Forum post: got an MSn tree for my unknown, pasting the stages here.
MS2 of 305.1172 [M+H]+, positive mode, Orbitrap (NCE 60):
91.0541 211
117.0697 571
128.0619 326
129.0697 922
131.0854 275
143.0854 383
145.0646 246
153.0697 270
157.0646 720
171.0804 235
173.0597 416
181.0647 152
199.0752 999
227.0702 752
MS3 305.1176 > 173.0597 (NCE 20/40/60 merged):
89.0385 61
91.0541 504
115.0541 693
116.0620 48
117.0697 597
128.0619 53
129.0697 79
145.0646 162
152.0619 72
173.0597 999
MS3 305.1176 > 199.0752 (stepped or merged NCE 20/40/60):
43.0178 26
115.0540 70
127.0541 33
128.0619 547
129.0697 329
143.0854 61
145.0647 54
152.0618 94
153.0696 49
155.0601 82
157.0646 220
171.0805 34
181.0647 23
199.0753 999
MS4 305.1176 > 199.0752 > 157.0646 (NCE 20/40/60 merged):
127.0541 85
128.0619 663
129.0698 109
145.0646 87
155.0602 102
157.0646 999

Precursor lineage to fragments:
C20H17O3+ -(C9H8O)-> C11H9O2+
C20H17O3+ -(C7H6O)-> C13H11O2+ -(C2H2O)-> C11H9O+
Formula: C20H16O3
Smiles: O=c1oc2c(c(O)c1Cc1ccccc1)-c1ccccc1CC2
Name: 2-benzyl-1-hydroxy-5,6-dihydro-3H-benzo[f]chromen-3-one
